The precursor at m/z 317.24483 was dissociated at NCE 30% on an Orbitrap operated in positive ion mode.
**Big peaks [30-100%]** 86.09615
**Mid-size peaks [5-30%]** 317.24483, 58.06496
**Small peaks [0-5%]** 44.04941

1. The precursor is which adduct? [M+H]+
2. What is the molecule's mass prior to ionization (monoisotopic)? 316.2375
3. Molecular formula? C17H28N6
4. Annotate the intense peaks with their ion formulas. 86.09615 C5H12N+, 58.06496 C3H8N+
5. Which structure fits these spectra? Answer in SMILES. CCCN(C)Cc1nc2nc(C)cc(N3CCCCCC3)n2n1
6. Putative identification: {[7-(AZEPAN-1-YL)-5-METHYL-[1,2,4]TRIAZOLO[1,5-A]PYRIMIDIN-2-YL]METHYL}(METHYL)PROPYLAMINE
